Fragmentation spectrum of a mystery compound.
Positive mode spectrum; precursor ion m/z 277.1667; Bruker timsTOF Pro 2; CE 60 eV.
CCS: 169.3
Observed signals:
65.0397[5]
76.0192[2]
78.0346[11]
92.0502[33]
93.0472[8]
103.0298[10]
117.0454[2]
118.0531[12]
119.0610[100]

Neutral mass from [M+H]+: 277.1667 - 1.0073 = 276.1594 Da.
Tolerance 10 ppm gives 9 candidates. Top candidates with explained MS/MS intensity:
C14H20N4O2 +2.9 ppm, 92%
C12H25N2O3P -3.1 ppm, 12%
C13H25ClN2O2 -3.7 ppm, 5%
C9H21ClN8 +6.0 ppm, 5%
Assigned: C14H20N4O2; ppm error +2.9; rings + double bonds 7.
My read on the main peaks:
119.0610 C7H7N2+, loss of C7H14N2O2
118.0531 C7H6N2+, loss of C7H15N2O2
103.0298 C6H3N2+, loss of C8H18N2O2
93.0472 C5H5N2+, loss of C9H16N2O2
92.0502 C6H6N+, loss of C8H15N3O2
78.0346 C5H4N+, loss of C9H17N3O2
65.0397 C5H5+, loss of C9H16N4O2
The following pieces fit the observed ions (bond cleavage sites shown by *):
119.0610 *Cc1cc(C#N)n(C)c1
118.0531 *Cc1cc(C#N)n(C)c1
103.0298 *c1cc(C#N)n(C)c1
93.0472 *c1cc(C#N)n(*)c1
Output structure Cn1cc(CN2CCCC(O)(CC(N)=O)C2)cc1C#N, formula C14H20N4O2.
